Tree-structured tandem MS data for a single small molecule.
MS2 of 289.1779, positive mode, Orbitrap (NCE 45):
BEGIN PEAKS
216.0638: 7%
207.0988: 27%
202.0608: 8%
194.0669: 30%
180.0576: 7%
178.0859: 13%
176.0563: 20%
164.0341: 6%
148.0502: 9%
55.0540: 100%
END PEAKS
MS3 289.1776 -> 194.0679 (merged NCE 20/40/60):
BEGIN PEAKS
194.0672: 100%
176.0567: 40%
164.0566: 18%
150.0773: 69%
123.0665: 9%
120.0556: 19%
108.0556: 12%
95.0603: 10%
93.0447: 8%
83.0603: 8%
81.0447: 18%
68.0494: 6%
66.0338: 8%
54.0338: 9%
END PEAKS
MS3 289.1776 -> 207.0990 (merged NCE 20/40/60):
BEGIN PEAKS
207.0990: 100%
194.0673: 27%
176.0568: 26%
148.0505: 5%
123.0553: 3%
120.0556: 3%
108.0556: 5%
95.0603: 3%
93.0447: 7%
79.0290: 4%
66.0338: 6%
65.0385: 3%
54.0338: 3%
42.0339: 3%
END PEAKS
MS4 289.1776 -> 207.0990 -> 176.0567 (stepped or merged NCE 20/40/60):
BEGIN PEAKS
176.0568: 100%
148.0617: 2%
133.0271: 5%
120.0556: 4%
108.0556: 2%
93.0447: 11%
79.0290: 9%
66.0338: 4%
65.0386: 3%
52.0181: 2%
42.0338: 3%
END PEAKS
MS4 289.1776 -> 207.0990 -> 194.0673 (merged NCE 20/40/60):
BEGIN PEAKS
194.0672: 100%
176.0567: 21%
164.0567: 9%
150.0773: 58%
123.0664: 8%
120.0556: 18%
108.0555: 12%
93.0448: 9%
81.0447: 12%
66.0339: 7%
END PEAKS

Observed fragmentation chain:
C14H21N6O+ -(C6H10)-> C8H11N6O+ -(CH5N)-> C7H6N5O+
Which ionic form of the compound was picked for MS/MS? [M+H]+. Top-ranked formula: C14H20N6O. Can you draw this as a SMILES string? CN(C(=O)c1n[nH]nc1-c1ccnn1C)C1CC(C)(C)C1.
